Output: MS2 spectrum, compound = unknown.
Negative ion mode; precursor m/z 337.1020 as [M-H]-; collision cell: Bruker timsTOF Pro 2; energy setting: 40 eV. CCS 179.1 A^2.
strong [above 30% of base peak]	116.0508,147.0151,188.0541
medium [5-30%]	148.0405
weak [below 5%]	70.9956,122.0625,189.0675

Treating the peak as [M-H]- leaves a neutral of 337.1020 + 1.0073 = 338.1093 Da.
Formula: C19H18N2O2S, +1.1 ppm, RDBE 12 (one of 79 candidates at 10 ppm).
Assign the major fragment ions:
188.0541 C11H10NS-, loss of C8H7NO2
148.0405 C8H6NO2-, loss of C11H11NS
116.0508 C8H6N-, loss of C11H11NO2S
Structural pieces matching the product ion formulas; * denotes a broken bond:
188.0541 *Cc1csc(Cc2ccccc2)n1
148.0405 *C(=O)NCc1cccc(O)c1
Our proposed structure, O=C(Cc1csc(Cc2ccccc2)n1)NCc1cccc(O)c1, matches the formula C19H18N2O2S.
